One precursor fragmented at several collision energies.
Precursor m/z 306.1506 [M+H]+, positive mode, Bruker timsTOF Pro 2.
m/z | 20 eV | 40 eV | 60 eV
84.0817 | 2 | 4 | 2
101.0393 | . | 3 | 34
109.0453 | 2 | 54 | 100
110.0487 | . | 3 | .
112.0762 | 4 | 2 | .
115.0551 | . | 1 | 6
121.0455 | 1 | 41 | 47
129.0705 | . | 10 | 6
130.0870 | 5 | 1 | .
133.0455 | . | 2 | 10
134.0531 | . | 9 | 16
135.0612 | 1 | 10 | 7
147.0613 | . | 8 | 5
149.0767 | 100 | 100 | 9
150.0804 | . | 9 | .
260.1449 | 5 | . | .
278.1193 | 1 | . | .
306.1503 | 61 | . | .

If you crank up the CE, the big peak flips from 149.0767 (C10H10F+) to 109.0453 (C7H6F+).
Q: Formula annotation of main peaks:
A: 149.0767 C10H10F+; 135.0612 C9H8F+; 134.0531 C9H7F+; 133.0455 C9H6F+; 121.0455 C8H6F+; 109.0453 C7H6F+
Q: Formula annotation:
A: C17H20FNO3
Q: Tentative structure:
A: c1cc(F)cc(C2(C(=O)N3CCC(C)(C(=O)O)C3)CCC2)c1
